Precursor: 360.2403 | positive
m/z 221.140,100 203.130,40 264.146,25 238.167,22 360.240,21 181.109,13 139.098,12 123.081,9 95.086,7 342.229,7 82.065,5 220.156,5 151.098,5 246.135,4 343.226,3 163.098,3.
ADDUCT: [M+H]+
FORMULA: C19H29N5O2
FRAGMENTS: 264.146 C12H18N5O2+; 238.167 C11H20N5O+; 221.140 C11H17N4O+; 203.130 C11H15N4+; 181.109 C8H13N4O+
GROUPS: amide; alcohol; pyrrolidine; pyrimidine
SMILES: CN(C)c1cc(N2CC(O)CC2CNC(=O)CC2=CCCCC2)ncn1
INSTRUMENT: Bruker timsTOF Pro 2
COLLISION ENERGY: 40 eV
CCS: 194.0
